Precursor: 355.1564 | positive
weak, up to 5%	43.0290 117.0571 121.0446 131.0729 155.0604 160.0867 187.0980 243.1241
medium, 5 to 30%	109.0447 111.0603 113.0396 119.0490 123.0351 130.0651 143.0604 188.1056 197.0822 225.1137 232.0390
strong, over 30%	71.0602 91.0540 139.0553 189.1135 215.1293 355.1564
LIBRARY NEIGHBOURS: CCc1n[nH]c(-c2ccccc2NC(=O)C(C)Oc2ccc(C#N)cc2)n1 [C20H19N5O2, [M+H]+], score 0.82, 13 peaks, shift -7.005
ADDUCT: [M+H]+
FORMULA: C19H19FN4O2
FRAGMENTS: 225.1137 C13H13N4+, 215.1293 C12H15N4+, 189.1135 C10H13N4+, 188.1056 C10H12N4+, 139.0553 C8H8FO+, 111.0603 C7H8F+, 109.0447 C7H6F+, 91.0540 C7H7+
DIAGNOSTIC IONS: 109.0447 = fluorobenzyl
SMILES: C(=O)(Nc1ccccc1-c1n[nH]c(CC)n1)C(C)Oc1ccccc1F
INSTRUMENT: Orbitrap ID-X
COLLISION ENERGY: merged NCE 20/30/60
